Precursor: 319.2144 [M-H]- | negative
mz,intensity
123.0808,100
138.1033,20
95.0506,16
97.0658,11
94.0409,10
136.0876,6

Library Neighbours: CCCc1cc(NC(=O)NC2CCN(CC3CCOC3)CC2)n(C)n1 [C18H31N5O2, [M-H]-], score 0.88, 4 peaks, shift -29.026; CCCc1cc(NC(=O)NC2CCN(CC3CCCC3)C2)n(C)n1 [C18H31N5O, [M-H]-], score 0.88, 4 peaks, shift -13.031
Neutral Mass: 320.2212
Candidate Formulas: C17H28N4O2 (+1.4 ppm), C12H29ClN8 (+4.1 ppm), C14H32N4O2S (-9.1 ppm), C12H26F2N8 (-9.9 ppm); 14 CHNOPSFCl formulas within 10 ppm
Formula: C17H28N4O2
Fragments: 138.1033 C7H12N3-, 123.0808 C8H11O-, 95.0506 C6H7O-
Smiles: CCCc1cc(NC(=O)N2CCOC3(CCCCC3)C2)n(C)n1
Name: N-(1-methyl-3-propyl-1H-pyrazol-5-yl)-1-oxa-4-azaspiro[5.5]undecane-4-carboxamide
Instrument: Bruker timsTOF Pro 2
Collision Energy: 60 eV
Ccs: 188.4
